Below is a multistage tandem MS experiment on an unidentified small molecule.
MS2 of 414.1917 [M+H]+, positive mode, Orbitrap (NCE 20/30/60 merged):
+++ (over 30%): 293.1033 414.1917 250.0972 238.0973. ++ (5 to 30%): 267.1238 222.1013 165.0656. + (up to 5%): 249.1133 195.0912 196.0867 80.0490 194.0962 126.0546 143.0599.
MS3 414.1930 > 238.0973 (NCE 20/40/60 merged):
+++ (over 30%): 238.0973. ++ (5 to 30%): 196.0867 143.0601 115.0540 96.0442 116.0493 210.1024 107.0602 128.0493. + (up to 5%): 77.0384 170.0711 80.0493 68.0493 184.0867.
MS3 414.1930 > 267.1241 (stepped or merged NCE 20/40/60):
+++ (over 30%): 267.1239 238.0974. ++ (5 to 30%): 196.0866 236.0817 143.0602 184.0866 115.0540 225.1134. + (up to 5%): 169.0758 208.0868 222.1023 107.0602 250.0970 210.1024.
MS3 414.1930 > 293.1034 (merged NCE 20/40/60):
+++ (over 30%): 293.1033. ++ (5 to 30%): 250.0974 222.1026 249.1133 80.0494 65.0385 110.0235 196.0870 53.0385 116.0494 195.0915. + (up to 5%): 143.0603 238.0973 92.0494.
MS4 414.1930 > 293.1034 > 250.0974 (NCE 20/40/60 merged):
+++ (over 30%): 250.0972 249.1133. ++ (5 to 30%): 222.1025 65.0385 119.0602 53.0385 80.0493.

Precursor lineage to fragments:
C24H24N5O2+ -(C10H12N2O)-> C14H12N3O+
C24H24N5O2+ -(C9H9NO)-> C15H15N4O+
C24H24N5O2+ -(C8H11N)-> C16H13N4O2+ -(CHNO)-> C15H12N3O+
formula	C24H23N5O2
smiles	CCc1cccc(NC(=O)N2CCc3nc4cc(-c5ccccc5)[nH]n4c(=O)c3C2)c1
